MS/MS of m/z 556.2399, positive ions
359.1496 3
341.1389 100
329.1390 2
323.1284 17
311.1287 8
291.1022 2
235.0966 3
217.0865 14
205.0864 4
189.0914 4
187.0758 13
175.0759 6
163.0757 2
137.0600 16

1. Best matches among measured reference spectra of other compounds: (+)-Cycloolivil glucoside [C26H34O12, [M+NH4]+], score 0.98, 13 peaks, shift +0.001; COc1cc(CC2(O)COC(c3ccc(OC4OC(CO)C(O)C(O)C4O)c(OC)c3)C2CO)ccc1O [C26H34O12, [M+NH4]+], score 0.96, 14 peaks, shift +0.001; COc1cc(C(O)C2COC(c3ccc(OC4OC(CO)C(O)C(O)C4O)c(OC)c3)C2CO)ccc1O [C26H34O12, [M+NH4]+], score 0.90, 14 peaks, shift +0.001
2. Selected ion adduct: [M+NH4]+
3. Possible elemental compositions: C26H34O12 (+1.9 ppm), C24H36F2O9S (+2.3 ppm), C24H36ClN6O2PS (+2.6 ppm), C23H32ClFN8O2S (+3.6 ppm), C23H38O12S (-4.3 ppm); 228 CHNOPSFCl formulas within 5 ppm
4. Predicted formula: C26H34O12
5. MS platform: Orbitrap ID-X
6. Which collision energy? NCE 20
